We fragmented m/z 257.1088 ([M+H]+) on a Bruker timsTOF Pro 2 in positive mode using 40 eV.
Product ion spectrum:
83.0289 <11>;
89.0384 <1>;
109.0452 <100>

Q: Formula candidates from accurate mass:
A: C15H13FN2O (+1.3 ppm), C7H20N4O2S2 (-4.9 ppm), C15H16N2S (-7.4 ppm), C10H19F2O3P (-9.6 ppm); 20 CHNOPSFCl formulas within 10 ppm
Q: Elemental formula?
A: C15H13FN2O
Q: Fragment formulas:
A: 109.0452 C7H6F+
Q: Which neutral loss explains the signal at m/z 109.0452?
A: C8H8N2O
Q: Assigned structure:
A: c1(Cn2c(C)cc(C)c(C#N)c2=O)cccc(F)c1
